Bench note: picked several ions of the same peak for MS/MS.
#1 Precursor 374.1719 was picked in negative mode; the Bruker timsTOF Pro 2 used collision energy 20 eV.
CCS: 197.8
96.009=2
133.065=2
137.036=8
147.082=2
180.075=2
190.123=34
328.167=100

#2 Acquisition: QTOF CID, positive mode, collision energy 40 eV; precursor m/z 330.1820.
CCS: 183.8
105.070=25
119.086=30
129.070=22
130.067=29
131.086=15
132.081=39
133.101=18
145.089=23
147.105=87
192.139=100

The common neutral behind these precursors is 329.1737 from 374.1719 as [M+HCOO]-, 329.1747 from 330.1820 as [M+H]+.
1. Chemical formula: C18H23N3O3
2. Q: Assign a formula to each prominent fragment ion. from the [M+HCOO]- precursor, 328.167 C18H22N3O3-, 190.123 C12H16NO-, 137.036 C6H5N2O2-
3. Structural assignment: CCc1ccc(C2CN(C(=O)NCc3cc(C)no3)CCO2)cc1
4. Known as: 2-(4-ethylphenyl)-N-[(3-methyl-1,2-oxazol-5-yl)methyl]morpholine-4-carboxamide
